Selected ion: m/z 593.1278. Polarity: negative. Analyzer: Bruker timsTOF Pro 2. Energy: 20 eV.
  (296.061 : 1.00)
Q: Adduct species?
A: [2M-H]-
Q: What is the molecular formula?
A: C13H15NO5S
Q: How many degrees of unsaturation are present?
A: 7
